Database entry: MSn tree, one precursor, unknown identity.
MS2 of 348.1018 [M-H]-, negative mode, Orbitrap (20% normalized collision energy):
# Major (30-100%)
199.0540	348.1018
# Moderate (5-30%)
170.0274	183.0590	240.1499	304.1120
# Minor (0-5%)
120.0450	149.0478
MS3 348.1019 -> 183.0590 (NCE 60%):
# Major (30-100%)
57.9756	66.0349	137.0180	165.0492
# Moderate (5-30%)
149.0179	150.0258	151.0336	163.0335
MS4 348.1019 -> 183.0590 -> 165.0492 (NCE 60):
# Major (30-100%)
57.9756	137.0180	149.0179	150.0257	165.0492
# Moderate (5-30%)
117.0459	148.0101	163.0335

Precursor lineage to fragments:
C16H18N3O4S- -(C8H7NO3)-> C8H11N2OS- -(H2O)-> C8H9N2S-
Anyone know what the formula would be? C16H19N3O4S
Assigned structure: CN(c1ccc(C(=O)O)cc1)S(=O)(=O)c1c2c(nn1C)CCCC2
